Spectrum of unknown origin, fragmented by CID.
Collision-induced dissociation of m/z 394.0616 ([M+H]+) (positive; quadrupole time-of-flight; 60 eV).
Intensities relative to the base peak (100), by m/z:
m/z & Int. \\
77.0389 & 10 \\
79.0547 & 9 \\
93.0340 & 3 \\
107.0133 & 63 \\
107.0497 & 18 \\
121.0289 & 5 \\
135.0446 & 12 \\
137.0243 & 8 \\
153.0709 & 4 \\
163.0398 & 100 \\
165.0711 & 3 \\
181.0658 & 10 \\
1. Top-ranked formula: C19H17Cl2NO4
2. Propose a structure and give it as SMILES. O=C(c1cccc2c1OCCO2)N1CCOC(c2ccc(Cl)c(Cl)c2)C1
